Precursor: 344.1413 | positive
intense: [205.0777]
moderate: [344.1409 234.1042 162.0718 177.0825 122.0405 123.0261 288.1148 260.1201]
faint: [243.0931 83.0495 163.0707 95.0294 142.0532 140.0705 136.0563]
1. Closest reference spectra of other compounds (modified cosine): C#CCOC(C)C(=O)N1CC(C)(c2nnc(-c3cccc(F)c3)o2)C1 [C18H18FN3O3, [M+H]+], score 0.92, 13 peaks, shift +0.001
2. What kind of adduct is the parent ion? [M+H]+
3. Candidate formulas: C18H18FN3O3 (+2.3 ppm), C13H16F3N7O (-8.2 ppm), C15H19F6NO (-8.9 ppm), C16H26NO3PS (-9.0 ppm); 59 CHNOPSFCl formulas within 10 ppm
4. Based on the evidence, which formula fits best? C18H18FN3O3
5. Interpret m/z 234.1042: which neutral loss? C6H6O2
6. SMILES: C#CCOC(C)C(=O)N1CC(C)(c2nnc(-c3ccccc3F)o2)C1
7. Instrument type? Bruker timsTOF Pro 2
8. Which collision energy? 20/40/60 eV combined
9. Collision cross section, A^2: 182.1
